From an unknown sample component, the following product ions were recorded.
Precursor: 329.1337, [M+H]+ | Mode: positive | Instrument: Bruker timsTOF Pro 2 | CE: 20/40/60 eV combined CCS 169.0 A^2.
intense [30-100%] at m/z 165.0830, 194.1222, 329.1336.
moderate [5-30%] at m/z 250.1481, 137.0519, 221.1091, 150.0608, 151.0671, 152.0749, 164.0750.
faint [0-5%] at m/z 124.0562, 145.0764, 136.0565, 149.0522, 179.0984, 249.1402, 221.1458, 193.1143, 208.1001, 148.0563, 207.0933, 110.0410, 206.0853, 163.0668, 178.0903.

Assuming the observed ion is [M+H]+, M is 329.1337 - 1.0073 = 328.1264 Da.
Taking C15H21FN2O3S from the 58 candidates at 10 ppm (+2.2 ppm error, RDBE 6).
Sub-formulas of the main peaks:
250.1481 C14H19FN2O+, loss of CH3O2S
221.1091 C12H14FN2O+, loss of C3H8O2S
165.0830 C9H10FN2+, loss of C6H12O3S
152.0749 C5H14NO2S+, loss of C10H8FNO
151.0671 C8H8FN2+, loss of C7H14O3S
Annotated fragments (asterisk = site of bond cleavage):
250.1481 *C(C)C(=O)N1CCN(CCC)c2ccc(F)cc21
221.1091 *C(=O)N1CCN(CCC)c2ccc(F)cc21
165.0830 *CN1CCN(*)c2cc(F)ccc21
151.0671 *N1CCN(*)c2cc(F)ccc21
This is 1-(7-fluoro-4-propyl-1,2,3,4-tetrahydroquinoxalin-1-yl)-2-methanesulfonylpropan-1-one (C15H21FN2O3S): CCCN1CCN(C(=O)C(C)S(C)(=O)=O)c2cc(F)ccc21
